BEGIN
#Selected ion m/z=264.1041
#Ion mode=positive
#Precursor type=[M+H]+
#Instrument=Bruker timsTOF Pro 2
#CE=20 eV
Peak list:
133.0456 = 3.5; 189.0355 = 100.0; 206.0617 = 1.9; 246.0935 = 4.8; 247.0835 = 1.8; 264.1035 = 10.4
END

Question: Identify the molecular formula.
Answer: C14H14FNO3
Question: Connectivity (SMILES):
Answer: c1cccc(F)c1-c1ccc(C(=O)NC(C)CO)o1
